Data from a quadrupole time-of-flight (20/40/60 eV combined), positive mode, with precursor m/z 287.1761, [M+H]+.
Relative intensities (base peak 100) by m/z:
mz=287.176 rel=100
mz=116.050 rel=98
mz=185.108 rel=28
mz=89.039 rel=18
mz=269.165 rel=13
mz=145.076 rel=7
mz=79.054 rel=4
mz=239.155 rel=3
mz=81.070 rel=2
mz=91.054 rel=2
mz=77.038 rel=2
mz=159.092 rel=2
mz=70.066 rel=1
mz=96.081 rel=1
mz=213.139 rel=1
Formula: C17H22N2O2. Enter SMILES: N#Cc1cccc(CN2CCCC2C2COCCC2O)c1.
